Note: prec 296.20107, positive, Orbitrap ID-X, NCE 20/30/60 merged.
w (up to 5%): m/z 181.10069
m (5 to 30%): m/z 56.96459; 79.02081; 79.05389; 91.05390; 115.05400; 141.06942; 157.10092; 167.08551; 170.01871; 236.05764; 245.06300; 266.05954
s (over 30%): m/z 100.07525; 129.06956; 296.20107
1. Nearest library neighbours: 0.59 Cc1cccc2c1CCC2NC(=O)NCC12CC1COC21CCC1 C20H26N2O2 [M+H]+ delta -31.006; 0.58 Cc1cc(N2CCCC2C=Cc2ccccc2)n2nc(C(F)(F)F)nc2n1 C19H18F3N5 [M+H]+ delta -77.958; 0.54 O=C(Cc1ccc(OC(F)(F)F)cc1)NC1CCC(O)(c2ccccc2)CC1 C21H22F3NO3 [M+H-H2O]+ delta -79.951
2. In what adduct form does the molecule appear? [M+H-H2O]+
3. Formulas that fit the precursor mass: C20H27NO2 (+0.6 ppm), C15H30F3NS (-2.4 ppm), C15H28ClN5 (+3.3 ppm); 9 CHNOPSFCl formulas within 5 ppm
4. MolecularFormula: C20H27NO2
5. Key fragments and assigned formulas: 129.06956 C10H9+; 100.07525 C5H10NO+; 91.05390 C7H7+
6. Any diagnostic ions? 100.07525 = methylene-morpholinium
7. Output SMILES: OC(CC#CCN1CCOCC1)(c1ccccc1)C1CCCC1
